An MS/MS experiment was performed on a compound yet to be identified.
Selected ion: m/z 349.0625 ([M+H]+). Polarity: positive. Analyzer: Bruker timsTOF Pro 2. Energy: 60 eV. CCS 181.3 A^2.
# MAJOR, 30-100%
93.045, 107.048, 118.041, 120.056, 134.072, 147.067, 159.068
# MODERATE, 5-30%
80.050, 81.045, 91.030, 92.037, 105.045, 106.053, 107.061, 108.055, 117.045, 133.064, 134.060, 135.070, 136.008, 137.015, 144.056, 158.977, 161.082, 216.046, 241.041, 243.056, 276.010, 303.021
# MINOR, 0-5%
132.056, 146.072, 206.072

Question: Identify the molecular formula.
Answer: C16H14Cl2N4O
Question: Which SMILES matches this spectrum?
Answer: Clc1ccc(C2CN(c3ncnc4[nH]ccc34)CCO2)cc1Cl
